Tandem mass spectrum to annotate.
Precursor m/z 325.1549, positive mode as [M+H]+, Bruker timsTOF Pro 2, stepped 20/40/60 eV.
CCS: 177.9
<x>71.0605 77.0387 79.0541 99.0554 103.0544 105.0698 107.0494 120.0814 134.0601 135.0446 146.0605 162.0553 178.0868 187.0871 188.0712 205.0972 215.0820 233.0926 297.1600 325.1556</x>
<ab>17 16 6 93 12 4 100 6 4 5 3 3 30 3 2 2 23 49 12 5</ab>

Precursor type [M+H]+; M(neutral) = 325.1549 - 1.0073 = 324.1476 Da.
Entry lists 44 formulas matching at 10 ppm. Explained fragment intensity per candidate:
C19H20N2O3 +0.7 ppm, 100%
C9H18F2N8O3 +1.9 ppm, 93%
C16H21FN2O4 -2.8 ppm, 91%
Fragments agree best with C19H20N2O3, which has 11 rings plus double bonds and a +0.7 ppm error.
How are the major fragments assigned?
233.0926 C12H13N2O3+, loss of C7H8
215.0820 C12H11N2O2+, loss of C7H10O
178.0868 C10H12NO2+, loss of C9H9NO
107.0494 C7H7O+, loss of C12H14N2O2
99.0554 C4H7N2O+, loss of C15H14O2
Fragments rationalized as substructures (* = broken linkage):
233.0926 *C1C(=O)NCCN1C(=O)Cc1cccc(O)c1
215.0820 *C(=O)N1CCNC(=O)C1c1ccccc1C
178.0868 *CCN(*)C(=O)Cc1cccc(O)c1
107.0494 *Cc1cccc(O)c1
Thus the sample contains 4-[2-(3-hydroxyphenyl)acetyl]-3-(2-methylphenyl)piperazin-2-one (C19H20N2O3), drawn as c1ccc(CC(=O)N2CCNC(=O)C2c2ccccc2C)cc1O.
Stereo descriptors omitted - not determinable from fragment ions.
